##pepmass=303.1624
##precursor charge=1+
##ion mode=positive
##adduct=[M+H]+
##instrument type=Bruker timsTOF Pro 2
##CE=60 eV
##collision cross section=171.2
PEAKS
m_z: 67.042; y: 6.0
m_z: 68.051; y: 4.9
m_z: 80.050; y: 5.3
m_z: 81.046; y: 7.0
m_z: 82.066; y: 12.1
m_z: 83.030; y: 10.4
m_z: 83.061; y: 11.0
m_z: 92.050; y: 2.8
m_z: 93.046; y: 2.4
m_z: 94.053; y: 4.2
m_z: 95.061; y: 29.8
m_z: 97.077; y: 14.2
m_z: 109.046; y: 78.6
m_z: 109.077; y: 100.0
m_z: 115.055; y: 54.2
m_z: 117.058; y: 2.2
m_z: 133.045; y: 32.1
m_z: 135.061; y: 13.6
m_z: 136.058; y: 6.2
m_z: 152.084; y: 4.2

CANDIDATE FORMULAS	C14H24FN2O2P (-2.7 ppm), C16H19FN4O (+2.8 ppm), C12H24F2O6 (+3.4 ppm), C16H27FS2 (+4.3 ppm), C10H21F3N4O3 (-4.8 ppm); 22 CHNOPSFCl formulas within 10 ppm
FORMULA	C16H19FN4O
FRAGMENTS	133.045 C9H6F+, 109.046 C7H6F+, 97.077 C5H9N2+
DIAGNOSTIC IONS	109.046 = fluorobenzyl
SMILES	Cn1nccc1CCNC(=O)NC1CC1c1cccc(F)c1
